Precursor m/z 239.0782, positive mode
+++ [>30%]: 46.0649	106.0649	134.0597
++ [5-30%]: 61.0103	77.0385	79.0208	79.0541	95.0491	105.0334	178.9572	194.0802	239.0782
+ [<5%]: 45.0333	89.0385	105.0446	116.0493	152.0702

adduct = [M+Na]+
neutral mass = 216.0899
candidate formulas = C7H13ClN6 (-0.2 ppm), C9H16ClF3 (-1.3 ppm), C7H12F4N2O (+1.9 ppm), C12H12N2O2 (-4.2 ppm)
formula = C12H12N2O2
precursor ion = C12H12N2NaO2+
fragments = 194.0802 C11H11N2Na+, 79.0541 C6H7+, 77.0385 C6H5+
rdbe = 8
groups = carboxylic acid, benzene ring, pyrazole
smiles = Cc1ccc(-n2nc(C(=O)O)cc2C)cc1
instrument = Orbitrap ID-X, MSn scans merged into one pseudo-MS2
collision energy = stepped or merged NCE 20/30/40/60
